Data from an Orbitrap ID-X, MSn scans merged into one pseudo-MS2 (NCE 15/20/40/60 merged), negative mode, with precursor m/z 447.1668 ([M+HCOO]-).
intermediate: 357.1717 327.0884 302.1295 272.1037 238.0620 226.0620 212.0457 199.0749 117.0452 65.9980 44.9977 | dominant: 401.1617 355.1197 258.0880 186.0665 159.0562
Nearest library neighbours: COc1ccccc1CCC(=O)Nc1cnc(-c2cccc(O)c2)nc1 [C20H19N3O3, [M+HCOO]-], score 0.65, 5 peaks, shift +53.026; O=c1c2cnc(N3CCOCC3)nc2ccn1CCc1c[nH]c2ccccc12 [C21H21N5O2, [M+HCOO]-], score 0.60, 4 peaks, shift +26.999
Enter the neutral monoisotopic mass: 402.1692
Possible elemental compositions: C23H22N4O3 (-1.5 ppm), C22H26O7 (+1.8 ppm), C14H31ClN4O5S (-4.4 ppm), C14H29F2N4O3PS (+5.0 ppm); 62 CHNOPSFCl formulas within 5 ppm
Give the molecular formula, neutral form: C23H22N4O3
Which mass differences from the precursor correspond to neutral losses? CH2O2 (formic acid from the adduct) to 401.1617
Please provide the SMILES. CCOC(=O)c1nn(-c2ccccc2)c(=O)cc1NCCc1c[nH]c2ccccc12
